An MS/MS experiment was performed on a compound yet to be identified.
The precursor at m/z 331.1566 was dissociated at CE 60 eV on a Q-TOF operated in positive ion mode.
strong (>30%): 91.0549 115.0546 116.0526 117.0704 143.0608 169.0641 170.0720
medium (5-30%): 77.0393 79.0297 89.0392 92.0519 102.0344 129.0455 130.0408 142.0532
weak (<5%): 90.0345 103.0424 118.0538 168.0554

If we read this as [M+H]+, the neutral should be 331.1566 - 1.0073 = 330.1493 Da.
Within 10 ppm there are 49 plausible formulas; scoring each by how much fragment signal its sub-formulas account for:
C17H19FN4O2 +0.4 ppm, 86%
C20H18N4O +3.8 ppm, 86%
C17H22N4OS -6.4 ppm, 86%
C15H18F4N4 +7.8 ppm, 69%
Fragment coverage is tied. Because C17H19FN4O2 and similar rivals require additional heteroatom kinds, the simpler C20H18N4O is chosen (+3.8 ppm; RDBE 14).
Which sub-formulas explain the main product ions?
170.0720 C10H8N3+, loss of C10H11NO
143.0608 C9H7N2+, loss of C11H12N2O
142.0532 C9H6N2+, loss of C11H13N2O
117.0704 C9H9+, loss of C11H10N4O
115.0546 C9H7+, loss of C11H12N4O
102.0344 C7H4N+, loss of C13H15N3O
92.0519 C6H6N+, loss of C14H13N3O
91.0549 C7H7+, loss of C13H12N4O; benzyl/tropylium
89.0392 C7H5+, loss of C13H14N4O
Here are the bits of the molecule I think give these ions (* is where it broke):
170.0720 *c1cccc(Nc2cnccn2)c1
117.0704 *CC1Cc2ccccc21
115.0546 *CC1Cc2ccccc21
92.0519 *Nc1cccc(*)c1
Structure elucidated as c1c(Nc2cnccn2)cccc1C(=O)NCC1Cc2ccccc21; its formula is C20H18N4O.
